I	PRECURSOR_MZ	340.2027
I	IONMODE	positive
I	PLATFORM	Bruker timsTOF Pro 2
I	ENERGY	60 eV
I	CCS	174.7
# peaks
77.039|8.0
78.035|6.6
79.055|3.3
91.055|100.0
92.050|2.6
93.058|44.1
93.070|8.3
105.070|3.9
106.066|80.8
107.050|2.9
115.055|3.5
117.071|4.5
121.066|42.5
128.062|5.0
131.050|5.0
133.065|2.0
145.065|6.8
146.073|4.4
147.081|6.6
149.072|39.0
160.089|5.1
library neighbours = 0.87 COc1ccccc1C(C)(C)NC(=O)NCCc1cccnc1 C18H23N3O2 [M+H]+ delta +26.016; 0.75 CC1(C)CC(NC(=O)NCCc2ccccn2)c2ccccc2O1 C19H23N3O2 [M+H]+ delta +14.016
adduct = [M+H]+
neutral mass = 339.1947
formula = C20H25N3O2
precursor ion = C20H26N3O2+
diagnostic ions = 91.055 = benzyl/tropylium, 77.039 = phenyl
name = 2-[(2-methoxyphenyl)methyl]-N-[2-(pyridin-3-yl)ethyl]pyrrolidine-1-carboxamide
smiles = COc1ccccc1CC1CCCN1C(=O)NCCc1cccnc1
